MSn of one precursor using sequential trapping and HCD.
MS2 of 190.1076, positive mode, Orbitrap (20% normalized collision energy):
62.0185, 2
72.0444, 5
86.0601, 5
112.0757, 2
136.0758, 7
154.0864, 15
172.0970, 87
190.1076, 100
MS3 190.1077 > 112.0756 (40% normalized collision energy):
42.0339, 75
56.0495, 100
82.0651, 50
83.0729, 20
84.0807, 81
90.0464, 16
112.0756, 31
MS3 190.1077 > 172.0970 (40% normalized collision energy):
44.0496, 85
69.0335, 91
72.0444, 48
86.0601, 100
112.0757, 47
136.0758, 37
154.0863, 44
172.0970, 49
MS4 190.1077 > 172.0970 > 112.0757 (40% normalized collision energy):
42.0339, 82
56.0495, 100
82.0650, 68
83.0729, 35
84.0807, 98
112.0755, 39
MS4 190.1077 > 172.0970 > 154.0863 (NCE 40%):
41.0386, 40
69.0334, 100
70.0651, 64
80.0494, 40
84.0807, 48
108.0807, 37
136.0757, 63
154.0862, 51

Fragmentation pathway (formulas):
C8H16NO4+ -(C2H6O3)-> C6H10NO+
C8H16NO4+ -(H2O)-> C8H14NO3+ -(C2H4O2)-> C6H10NO+
C8H16NO4+ -(H2O)-> C8H14NO3+ -(H2O)-> C8H12NO2+
{"adduct": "[M+H]+", "formula": "C8H15NO4", "class": "Organoheterocyclic compounds > Indolizidines", "np_class": "Alkaloids > Lysine alkaloids > Indolizidine alkaloids", "smiles": "OC1CN2CCC(O)C2C(O)C1O", "name": "castanospermine", "main_genus": "Castanospermum"}
